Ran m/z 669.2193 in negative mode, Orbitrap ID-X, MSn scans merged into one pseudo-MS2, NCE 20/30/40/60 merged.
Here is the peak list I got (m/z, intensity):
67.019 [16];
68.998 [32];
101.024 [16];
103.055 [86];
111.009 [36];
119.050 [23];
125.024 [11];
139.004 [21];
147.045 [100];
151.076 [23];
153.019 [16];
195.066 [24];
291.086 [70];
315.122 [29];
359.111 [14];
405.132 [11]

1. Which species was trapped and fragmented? [M-H]-
2. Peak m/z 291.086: C15H15O6-
3. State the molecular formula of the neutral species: C34H38O14
4. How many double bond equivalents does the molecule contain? 16
5. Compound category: Terpene glycosides
6. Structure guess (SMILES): COC(=O)C1=COC(OC2OC(CO)C(O)C(O)C2O)C(=CCOC(=O)C=Cc2ccccc2)C1CC(=O)OCCc1ccc(O)cc1
